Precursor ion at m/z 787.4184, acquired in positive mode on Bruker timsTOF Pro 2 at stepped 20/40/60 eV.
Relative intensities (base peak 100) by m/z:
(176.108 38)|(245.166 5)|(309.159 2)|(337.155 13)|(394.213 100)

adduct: [2M+H]+
formula: C23H27N3O3
smiles: CC1(C)CN(CC(=O)NCc2cccc(C(=O)NC3CC3)c2)c2ccccc2O1
